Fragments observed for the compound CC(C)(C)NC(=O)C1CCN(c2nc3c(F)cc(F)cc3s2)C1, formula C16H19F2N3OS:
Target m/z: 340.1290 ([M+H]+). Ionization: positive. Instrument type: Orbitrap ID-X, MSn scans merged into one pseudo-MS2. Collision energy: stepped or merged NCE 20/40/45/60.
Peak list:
340.128 543
284.066 147
267.040 999
249.029 480
239.045 62
222.018 294
209.011 24
202.012 24
199.013 64
172.003 53
158.040 39
144.992 25
78.034 29
57.070 89
53.039 45
